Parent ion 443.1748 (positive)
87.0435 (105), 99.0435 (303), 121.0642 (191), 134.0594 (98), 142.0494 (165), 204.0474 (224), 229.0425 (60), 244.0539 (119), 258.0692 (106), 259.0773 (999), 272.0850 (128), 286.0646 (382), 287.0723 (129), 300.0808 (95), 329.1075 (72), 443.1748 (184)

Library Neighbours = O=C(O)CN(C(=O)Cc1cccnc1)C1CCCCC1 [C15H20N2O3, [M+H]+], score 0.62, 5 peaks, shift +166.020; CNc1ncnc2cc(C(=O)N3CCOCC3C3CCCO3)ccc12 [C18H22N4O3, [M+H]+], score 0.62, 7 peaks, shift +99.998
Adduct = [M+H]+
Candidate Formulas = C22H26N4O4S (+0.1 ppm), C20H34ClF2O2PS (+0.3 ppm), C14H27F5N4O4S (+0.5 ppm), C17H27ClN8O2S (+2.0 ppm); 108 CHNOPSFCl formulas within 5 ppm
Formula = C22H26N4O4S
Class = Azoles
Smiles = COc1ccc(-n2c(N(C)C)nc3cc(C(=O)N4CCC5(CC4)OCCO5)sc32)cc1
Instrument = Orbitrap ID-X
Collision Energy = 60% (normalized)
